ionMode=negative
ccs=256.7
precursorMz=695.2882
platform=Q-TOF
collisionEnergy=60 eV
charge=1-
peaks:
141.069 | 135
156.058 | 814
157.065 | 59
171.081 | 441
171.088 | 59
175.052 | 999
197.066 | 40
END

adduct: [2M-H]-
formula: C21H20N2O3
smiles: C(=O)(Cc1cccc2ccc(OC)cc12)Nc1ccc(C(N)=O)c(C)c1
